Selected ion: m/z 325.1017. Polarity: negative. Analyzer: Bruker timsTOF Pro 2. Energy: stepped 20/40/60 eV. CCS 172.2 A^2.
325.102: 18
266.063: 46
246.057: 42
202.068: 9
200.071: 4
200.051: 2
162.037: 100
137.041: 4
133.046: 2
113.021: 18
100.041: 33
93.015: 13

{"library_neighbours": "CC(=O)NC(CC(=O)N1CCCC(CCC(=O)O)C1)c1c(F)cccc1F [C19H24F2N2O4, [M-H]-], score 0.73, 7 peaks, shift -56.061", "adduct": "[M-H]-", "neutral_mass": "326.1078", "formula": "C15H16F2N2O4", "groups": "carboxylic acid, amide, benzene ring, aryl fluoride", "smiles": "CC(=O)NC(CC(=O)NC1(C(=O)O)CC1)c1c(F)cccc1F"}
